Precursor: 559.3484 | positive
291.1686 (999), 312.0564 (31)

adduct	[2M+Na]+
neutral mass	268.1787
formula	C14H24N2O3
fragments	291.1686 C14H24N2NaO3+
instrument	Bruker timsTOF Pro 2
collision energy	20 eV
ccs	232.4
